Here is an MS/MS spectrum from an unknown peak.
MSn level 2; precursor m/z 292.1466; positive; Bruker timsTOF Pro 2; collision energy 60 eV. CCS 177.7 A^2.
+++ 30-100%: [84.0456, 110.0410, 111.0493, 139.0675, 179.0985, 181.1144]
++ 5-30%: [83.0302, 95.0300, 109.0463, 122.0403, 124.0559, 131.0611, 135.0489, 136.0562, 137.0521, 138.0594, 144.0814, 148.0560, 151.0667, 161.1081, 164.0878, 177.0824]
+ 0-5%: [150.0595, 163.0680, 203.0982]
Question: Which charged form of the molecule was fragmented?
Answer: [M+H]+
Question: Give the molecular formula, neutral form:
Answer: C15H18FN3O2
Question: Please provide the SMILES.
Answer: O=C1CCC(C(=O)Nc2cc(F)cc(N3CCCC3)c2)N1
